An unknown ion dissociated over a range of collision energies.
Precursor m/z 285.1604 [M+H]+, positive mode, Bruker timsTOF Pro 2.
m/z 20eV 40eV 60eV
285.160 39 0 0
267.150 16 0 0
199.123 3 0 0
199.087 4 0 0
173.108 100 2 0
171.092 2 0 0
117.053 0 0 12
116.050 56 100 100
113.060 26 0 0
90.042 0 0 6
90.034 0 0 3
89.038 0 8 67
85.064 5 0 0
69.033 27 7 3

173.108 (C11H13N2+) rules the low-energy spectrum, and 116.050 (C8H6N+) rules the high-energy one.
1. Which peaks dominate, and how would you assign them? 267.150 C17H19N2O+; 173.108 C11H13N2+; 116.050 C8H6N+; 113.060 C6H9O2+; 89.038 C7H5+; 69.033 C4H5O+
2. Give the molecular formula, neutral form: C17H20N2O2
3. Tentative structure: CC1OCCC1C(=O)N(Cc1ccc(C#N)cc1)C1CC1
